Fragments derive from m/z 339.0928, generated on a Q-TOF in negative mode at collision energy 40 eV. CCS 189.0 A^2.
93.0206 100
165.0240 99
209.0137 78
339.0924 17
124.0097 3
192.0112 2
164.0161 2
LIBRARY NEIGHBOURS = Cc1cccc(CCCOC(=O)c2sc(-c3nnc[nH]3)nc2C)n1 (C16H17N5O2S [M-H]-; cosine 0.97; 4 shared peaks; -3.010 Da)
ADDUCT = [M-H]-
FORMULA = C17H16N4O2S
FRAGMENTS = 209.0137 C7H5N4O2S-, 165.0240 C6H5N4S-
SMILES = Cc1nc(-c2nnc[nH]2)sc1C(=O)OC1(Cc2ccccc2)CC1
